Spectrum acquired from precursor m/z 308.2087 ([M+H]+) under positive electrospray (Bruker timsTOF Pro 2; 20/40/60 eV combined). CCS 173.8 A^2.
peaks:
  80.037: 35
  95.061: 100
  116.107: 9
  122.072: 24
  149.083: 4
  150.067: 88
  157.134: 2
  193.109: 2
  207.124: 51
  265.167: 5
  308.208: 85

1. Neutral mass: 307.2008
2. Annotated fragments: 265.167 C13H21N4O2+; 207.124 C10H15N4O+; 150.067 C7H8N3O+; 149.083 C7H9N4+; 122.072 C6H8N3+; 116.107 C6H14NO+; 95.061 C5H7N2+; 80.037 C4H4N2+
3. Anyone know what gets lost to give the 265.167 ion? C2H5N
4. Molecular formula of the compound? C15H25N5O2
5. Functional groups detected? amide, methoxy, tertiary amine, aniline nitrogen
6. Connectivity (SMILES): COCCN1CCCN(C(=O)c2cnc(N(C)C)cn2)CC1
